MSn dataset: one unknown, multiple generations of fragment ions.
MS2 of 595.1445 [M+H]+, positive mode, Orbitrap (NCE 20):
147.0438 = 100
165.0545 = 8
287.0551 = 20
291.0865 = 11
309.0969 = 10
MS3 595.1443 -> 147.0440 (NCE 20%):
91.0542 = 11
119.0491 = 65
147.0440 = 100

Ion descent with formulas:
C30H27O13+ -(C21H20O11)-> C9H7O2+
FORMULA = C30H26O13
NAME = Tiliroside
SMILES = O=C(C=Cc1ccc(O)cc1)OCC1OC(Oc2c(-c3ccc(O)cc3)oc3cc(O)cc(O)c3c2=O)C(O)C(O)C1O
REPORTED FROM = Quercus ilex, Phlomoides spectabilis, Pteridium aquilinum, Platanus orientalis and others
